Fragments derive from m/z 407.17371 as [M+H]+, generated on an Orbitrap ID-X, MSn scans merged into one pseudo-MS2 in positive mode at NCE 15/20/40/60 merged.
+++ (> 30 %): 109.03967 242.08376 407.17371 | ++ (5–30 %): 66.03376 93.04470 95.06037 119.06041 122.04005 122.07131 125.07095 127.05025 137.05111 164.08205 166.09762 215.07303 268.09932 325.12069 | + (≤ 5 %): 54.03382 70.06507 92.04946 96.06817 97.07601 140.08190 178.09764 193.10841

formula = C20H19FN8O
smiles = c1cc(C(=O)N(C)C2CN(c3ccc4nnc(-c5cccc(F)c5)n4n3)C2)nn1C
